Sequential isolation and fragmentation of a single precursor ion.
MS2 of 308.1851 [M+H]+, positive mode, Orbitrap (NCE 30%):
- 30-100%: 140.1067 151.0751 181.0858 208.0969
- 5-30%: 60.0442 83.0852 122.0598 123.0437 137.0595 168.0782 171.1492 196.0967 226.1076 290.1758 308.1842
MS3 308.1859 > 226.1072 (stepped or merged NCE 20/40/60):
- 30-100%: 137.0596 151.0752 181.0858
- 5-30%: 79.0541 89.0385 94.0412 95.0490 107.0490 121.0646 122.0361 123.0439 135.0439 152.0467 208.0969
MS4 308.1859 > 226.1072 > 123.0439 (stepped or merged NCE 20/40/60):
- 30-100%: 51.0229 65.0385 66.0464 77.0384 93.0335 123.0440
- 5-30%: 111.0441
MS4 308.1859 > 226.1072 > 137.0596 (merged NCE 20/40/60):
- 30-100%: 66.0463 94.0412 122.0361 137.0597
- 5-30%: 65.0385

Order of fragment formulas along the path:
C17H26NO4+ -(C6H10)-> C11H16NO4+ -(C4H9NO2)-> C7H7O2+
C17H26NO4+ -(C6H10)-> C11H16NO4+ -(C3H7NO2)-> C8H9O2+
formula: C17H25NO4
smiles: CCOc1cc(CO)ccc1OCC(=O)NC1CCCCC1
